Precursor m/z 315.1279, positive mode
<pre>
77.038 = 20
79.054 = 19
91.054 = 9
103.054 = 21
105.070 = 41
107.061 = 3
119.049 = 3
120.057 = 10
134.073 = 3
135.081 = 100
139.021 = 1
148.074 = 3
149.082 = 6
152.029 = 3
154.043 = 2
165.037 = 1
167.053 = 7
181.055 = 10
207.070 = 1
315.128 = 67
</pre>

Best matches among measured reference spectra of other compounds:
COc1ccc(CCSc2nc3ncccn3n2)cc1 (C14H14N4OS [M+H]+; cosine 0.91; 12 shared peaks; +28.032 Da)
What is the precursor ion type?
[M+H]+
Candidate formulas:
C16H18N4OS (+1.6 ppm), C13H19FN4O2S (-2.1 ppm), C13H16F6N2 (-3.6 ppm), C12H26O5S2 (-4.9 ppm), C9H15FN10S (+6.5 ppm); 44 CHNOPSFCl formulas within 10 ppm
Write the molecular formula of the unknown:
C16H18N4OS
What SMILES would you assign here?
c1(CCSc2nc3nc(C)cc(C)n3n2)ccc(OC)cc1
MS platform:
Bruker timsTOF Pro 2
Energy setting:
20/40/60 eV combined
Collision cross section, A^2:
165.1
